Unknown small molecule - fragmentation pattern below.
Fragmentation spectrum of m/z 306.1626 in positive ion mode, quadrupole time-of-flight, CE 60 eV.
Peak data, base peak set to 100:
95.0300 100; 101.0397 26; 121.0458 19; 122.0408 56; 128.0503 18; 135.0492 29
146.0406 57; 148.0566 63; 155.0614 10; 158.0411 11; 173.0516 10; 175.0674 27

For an [M+H]+ ion, the uncharged species has mass 306.1626 - 1.0073 = 305.1553 Da.
With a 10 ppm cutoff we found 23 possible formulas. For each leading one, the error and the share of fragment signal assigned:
C7H22F2N7O2P +4.1 ppm, 63%
C16H20FN3O2 +4.5 ppm, 100%
C21H20FN -8.7 ppm, 89%
C9H17F2N9O +9.5 ppm, 62%
Annotation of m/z 175.0674 as C10H8FN2+ requires C16H20FN3O2; C21H20FN cannot supply it.
Fragment-based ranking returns C16H20FN3O2; error = +4.5 ppm, RDBE = 8.
Product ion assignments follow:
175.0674 C10H8FN2+, loss of C6H13NO2
173.0516 C10H6FN2+, loss of C6H15NO2
158.0411 C10H5FN+, loss of C6H16N2O2
146.0406 C9H5FN+, loss of C7H16N2O2
95.0300 C6H4F+, loss of C10H17N3O2
Rough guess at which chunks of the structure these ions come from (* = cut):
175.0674 *Cc1cnn(-c2ccc(F)cc2)c1
173.0516 *Cc1cnn(-c2ccc(F)cc2)c1
95.0300 *c1ccc(F)cc1
Everything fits OC1(CNCc2cnn(-c3ccc(F)cc3)c2)CCOCC1, a C16H20FN3O2 molecule.
Some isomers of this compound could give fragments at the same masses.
